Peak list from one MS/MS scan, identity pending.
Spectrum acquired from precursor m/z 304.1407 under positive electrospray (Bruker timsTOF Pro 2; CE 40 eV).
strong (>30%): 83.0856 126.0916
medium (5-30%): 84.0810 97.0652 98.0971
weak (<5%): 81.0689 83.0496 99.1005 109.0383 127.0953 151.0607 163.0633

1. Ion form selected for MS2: [M+H]+
2. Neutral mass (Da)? 303.1331
3. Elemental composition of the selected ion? C14H18N5O3+
4. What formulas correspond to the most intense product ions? 126.0916 C7H12NO+, 98.0971 C6H12N+, 97.0652 C6H9O+, 84.0810 C5H10N+, 83.0856 C6H11+, 81.0689 C6H9+
5. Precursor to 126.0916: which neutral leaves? C7H6N4O2
6. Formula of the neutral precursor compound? C14H17N5O3
7. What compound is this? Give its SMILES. COc1cnc(-c2noc(C(=O)N3CCC(C)CC3)n2)cn1
